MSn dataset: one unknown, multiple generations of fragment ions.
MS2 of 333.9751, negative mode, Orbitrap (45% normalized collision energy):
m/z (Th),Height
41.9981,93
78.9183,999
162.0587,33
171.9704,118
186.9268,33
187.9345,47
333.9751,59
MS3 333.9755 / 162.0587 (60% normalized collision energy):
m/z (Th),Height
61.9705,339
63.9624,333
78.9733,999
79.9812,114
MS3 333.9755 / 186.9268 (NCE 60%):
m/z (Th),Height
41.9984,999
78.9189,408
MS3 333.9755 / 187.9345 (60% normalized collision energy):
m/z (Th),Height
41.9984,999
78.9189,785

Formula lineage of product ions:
C11H13BrNO4S-, minus C5HBrO2 gives C6H12NO2S-
C11H13BrNO4S-, minus C6H11O2S gives C5H2BrNO2-
C11H13BrNO4S-, minus C6H10O2S gives C5H3BrNO2-
Adduct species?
[M-H]-
Empirical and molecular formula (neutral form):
C11H14BrNO4S
Which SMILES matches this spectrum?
O=C(NS(=O)(=O)C1CCCCC1)c1coc(Br)c1
